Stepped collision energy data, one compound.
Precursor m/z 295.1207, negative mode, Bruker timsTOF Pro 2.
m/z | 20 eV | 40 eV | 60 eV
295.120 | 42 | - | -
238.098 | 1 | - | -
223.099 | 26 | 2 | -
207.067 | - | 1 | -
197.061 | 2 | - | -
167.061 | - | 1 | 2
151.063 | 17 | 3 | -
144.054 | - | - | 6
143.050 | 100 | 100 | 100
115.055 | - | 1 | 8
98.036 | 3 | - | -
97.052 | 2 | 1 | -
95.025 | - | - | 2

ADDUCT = [M-H]-
FRAGMENTS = 223.099 C13H11N4-, 151.063 C6H7N4O-, 143.050 C10H7O-
FORMULA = C16H16N4O2
SMILES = c1(OC(C)C(=O)Nc2ncnn2C)cccc2ccccc12
